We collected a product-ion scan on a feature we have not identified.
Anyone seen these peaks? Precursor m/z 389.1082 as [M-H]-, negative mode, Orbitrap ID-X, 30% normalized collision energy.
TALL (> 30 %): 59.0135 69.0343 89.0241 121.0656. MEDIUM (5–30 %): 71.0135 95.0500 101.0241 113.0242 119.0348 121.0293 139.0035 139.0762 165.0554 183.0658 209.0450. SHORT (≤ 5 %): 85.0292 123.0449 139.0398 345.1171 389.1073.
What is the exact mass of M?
390.1162
Give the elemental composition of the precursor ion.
C16H21O11-
Main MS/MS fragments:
165.0554 C9H9O3-, 121.0656 C8H9O-, 113.0242 C5H5O3-, 101.0241 C4H5O3-, 89.0241 C3H5O3-, 71.0135 C3H3O2-, 69.0343 C4H5O-, 59.0135 C2H3O2-
The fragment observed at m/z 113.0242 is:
C5H5O3-
Which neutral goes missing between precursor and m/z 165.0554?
C7H12O8
What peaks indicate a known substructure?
113.0242 = hexuronic-acid or hexose ring fragment; 59.0135 = acetate or sugar cross-ring ion
Empirical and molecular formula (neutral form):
C16H22O11
Sum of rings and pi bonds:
6
So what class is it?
Prenol lipids / Terpene glycosides
Metabolite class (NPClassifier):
Terpenoids; Monoterpenoids
What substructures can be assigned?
carboxylic acid, alcohol, glycoside
Report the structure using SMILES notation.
C=CC1C(OC2OC(CO)C(O)C(O)C2O)OC=C(C(=O)O)C1CC(=O)O
So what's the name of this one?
Secologanoside
It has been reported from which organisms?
Sinoadina racemosa, Poraqueiba guianensis, Olea europaea, among others
